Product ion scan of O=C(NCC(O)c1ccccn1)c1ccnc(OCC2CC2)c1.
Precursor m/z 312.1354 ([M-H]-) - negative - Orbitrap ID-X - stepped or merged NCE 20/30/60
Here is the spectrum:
[41.9980;23  84.0083;4  93.0213;25  94.0292;48  96.0083;5  108.0448;6  120.0448;11  191.0818;46  205.0973;26  233.0923;17  276.0541;6  312.1345;100]
